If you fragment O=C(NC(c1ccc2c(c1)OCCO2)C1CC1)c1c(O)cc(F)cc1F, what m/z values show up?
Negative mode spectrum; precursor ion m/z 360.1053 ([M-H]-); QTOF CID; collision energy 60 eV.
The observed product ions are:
MAJOR, above 30% of base peak: 89.0038 [C6HO-] / 129.0160 [C6H3F2O-]
MODERATE, 5-30%: 109.0098 [C6H2FO-] / 134.0249 [C7H4NO2-] / 176.0719 [C10H10NO2-]
CCS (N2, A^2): 188.9
